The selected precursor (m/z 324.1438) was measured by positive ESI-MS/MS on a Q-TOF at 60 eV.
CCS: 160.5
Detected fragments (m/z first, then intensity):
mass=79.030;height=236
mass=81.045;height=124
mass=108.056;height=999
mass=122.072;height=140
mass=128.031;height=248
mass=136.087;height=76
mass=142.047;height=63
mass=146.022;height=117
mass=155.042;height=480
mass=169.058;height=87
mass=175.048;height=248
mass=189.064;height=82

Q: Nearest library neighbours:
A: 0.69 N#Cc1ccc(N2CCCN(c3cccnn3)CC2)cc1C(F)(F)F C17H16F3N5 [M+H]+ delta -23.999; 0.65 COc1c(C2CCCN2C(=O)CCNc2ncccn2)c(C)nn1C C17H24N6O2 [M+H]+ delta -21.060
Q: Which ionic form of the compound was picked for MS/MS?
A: [M+H]+
Q: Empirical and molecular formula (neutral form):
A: C15H16F3N5
Q: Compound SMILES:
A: FC(F)(F)c1cccc(N2CCCN(c3ncccn3)CC2)n1
